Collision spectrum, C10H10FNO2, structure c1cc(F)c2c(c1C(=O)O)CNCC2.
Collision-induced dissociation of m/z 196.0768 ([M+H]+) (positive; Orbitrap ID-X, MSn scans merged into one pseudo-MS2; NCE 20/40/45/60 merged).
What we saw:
196.0768:100 C10H11FNO2+|133.0448:56 C9H6F+|130.0651:51 C9H8N+|117.0572:50 C8H7N+|115.0542:41 C9H7+|178.0663:38 C10H9FNO+|89.0385:34 C7H5+|135.0604:29 C9H8F+|90.0463:26 C7H6+|109.0448:23 C7H6F+|158.0600:18 C10H8NO+|103.0541:18 C8H7+
